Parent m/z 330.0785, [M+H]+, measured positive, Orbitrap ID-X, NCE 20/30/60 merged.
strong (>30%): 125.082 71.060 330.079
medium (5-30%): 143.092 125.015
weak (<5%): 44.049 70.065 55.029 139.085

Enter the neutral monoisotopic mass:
329.0713
PRECURSOR_FORMULA:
C12H17ClN5O2S+
Which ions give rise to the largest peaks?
125.082 C5H9N4+; 125.015 C7H6Cl+; 44.049 C2H6N+
Ion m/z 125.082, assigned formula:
C5H9N4+
What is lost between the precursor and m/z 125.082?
C7H8ClNO2S
Which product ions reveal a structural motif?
125.015 = chlorobenzyl
Deduce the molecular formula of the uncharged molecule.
C12H16ClN5O2S
Total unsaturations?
7
Substructure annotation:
aniline nitrogen; sulfonamide; benzene ring; aryl chloride
What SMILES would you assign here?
Cc1cc(S(=O)(=O)NCc2nc(N(C)C)n[nH]2)ccc1Cl
